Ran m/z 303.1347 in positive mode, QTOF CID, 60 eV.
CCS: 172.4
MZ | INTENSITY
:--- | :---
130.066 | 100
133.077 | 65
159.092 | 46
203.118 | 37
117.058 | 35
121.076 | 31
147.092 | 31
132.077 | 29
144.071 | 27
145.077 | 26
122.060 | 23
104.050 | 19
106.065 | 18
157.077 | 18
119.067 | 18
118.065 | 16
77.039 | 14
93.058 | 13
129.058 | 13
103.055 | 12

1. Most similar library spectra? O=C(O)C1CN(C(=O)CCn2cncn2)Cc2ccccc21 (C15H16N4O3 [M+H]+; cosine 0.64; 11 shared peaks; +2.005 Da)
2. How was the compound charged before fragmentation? [M+H]+
3. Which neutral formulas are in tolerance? C9H15F5N6 (-1.4 ppm), C16H18N2O4 (+2.5 ppm), C9H15FN8O3 (+7.6 ppm), C7H17F3N8S (+8.4 ppm), C13H22N2O4S (-8.6 ppm); 40 CHNOPSFCl formulas within 10 ppm
4. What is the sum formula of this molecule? C16H18N2O4
5. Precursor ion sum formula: C16H19N2O4+
6. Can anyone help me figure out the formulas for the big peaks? 159.092 C10H11N2+, 133.077 C8H9N2+, 130.066 C9H8N+
7. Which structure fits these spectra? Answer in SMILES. O=C(O)C1CC(=O)N(c2cccc(N3CCCCC3=O)c2)C1
8. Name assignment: 5-oxo-1-[3-(2-oxopiperidin-1-yl)phenyl]pyrrolidine-3-carboxylic acid
